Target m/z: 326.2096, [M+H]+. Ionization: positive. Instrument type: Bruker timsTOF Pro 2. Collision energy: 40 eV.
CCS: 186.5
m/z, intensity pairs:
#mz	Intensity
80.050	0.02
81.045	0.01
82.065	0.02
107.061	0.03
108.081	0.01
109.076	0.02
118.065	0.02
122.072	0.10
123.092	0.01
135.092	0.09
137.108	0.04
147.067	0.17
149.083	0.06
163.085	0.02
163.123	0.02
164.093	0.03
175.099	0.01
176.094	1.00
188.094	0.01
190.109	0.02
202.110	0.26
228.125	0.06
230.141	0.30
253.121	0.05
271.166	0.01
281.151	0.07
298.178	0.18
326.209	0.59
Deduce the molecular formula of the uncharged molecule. C17H23N7
Proposed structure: CCn1cc(C2CCN(c3nc(C)nc4c3cnn4C)CC2)cn1
